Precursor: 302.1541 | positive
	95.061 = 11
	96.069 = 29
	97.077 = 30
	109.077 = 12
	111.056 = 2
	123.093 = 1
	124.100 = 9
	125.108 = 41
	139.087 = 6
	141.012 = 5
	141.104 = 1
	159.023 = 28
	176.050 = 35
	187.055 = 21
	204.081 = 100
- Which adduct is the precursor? [M+H]+
- exact_mass_neutral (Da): 301.1460
- What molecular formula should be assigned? C13H23N3O3S
- What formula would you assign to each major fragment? 204.081 C7H14N3O2S+, 125.108 C7H13N2+, 97.077 C5H9N2+
- Any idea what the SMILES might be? CCn1nc(C)c(S(=O)(=O)NC2(C)CCOCC2)c1C
- What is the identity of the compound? 1-ethyl-3,5-dimethyl-N-(4-methyloxan-4-yl)-1H-pyrazole-4-sulfonamide
- Instrument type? Bruker timsTOF Pro 2
- Collision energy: 40 eV
- CCS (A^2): 170.2
